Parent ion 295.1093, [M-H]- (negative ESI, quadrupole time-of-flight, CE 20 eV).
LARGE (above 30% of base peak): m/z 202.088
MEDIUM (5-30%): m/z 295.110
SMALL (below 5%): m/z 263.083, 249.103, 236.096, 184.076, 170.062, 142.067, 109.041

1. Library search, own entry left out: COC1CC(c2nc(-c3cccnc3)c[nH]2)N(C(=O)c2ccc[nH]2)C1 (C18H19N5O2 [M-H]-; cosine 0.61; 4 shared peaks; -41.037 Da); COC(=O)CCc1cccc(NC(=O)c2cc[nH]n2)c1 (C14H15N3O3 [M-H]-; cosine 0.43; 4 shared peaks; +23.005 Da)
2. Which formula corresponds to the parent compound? C17H16N2O3
3. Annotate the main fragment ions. 249.103 C16H13N2O-, 202.088 C12H12NO2-
4. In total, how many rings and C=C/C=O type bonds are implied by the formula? 11
5. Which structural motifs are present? amide, methoxy, benzene ring, furan
6. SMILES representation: COc1ccccc1C(NC(=O)c1ccc[nH]1)c1ccco1
